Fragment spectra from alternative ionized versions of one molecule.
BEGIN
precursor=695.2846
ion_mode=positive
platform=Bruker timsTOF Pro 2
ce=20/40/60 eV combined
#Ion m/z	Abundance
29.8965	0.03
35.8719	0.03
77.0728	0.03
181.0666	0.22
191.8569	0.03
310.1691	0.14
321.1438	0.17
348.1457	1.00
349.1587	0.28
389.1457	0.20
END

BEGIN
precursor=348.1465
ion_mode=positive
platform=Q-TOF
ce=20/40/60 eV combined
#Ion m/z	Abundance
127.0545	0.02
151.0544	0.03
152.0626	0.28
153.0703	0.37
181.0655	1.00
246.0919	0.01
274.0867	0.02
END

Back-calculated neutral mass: 347.1387 from 695.2846 as [2M+H]+; 347.1392 from 348.1465 as [M+H]+.
Question: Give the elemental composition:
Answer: C19H17N5O2
Question: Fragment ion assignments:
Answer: from the [2M+H]+ precursor, 348.1457 C19H18N5O2+
Question: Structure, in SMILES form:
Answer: NC(=O)c1cn(C2CN(C(=O)c3ccccc3-c3ccccc3)C2)nn1
